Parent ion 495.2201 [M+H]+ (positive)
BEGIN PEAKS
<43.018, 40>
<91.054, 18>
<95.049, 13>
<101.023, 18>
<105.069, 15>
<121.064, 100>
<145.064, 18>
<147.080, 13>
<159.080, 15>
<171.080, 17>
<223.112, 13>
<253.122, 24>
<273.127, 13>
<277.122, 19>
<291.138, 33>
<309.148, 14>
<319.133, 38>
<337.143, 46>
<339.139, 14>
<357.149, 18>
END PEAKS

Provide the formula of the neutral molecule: C26H32F2O7. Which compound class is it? Steroids and steroid derivatives / Pregnane steroids. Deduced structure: CC(=O)OCC(=O)C12OC(C)(C)OC1CC1C3CC(F)C4=CC(=O)C=CC4(C)C3(F)C(O)CC12C. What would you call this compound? fluocinonide. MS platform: Orbitrap ID-X, MSn scans merged into one pseudo-MS2. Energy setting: stepped or merged NCE 15/20/40/60.
